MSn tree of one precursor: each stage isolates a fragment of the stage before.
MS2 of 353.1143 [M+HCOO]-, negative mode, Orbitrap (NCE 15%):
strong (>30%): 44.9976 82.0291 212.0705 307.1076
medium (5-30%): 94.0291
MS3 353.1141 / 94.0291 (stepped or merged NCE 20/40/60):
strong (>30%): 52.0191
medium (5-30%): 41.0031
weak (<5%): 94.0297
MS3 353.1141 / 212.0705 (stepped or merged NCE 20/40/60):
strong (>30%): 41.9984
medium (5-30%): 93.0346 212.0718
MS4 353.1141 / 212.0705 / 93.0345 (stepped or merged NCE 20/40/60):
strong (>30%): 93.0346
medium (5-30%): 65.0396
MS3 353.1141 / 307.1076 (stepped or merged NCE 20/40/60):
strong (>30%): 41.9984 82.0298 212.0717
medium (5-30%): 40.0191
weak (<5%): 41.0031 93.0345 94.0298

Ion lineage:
C19H17N2O5-, minus C14H13NO4 gives C5H4NO-
C19H17N2O5-, minus C6H7NO3 gives C13H10NO2-, minus C7H5NO gives C6H5O-
C19H17N2O5-, minus CH2O2 gives C18H15N2O3-
Q: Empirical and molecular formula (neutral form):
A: C18H16N2O3
Q: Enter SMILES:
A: c1ccccc1Oc1ccc(C(=O)NCc2cnoc2C)cc1
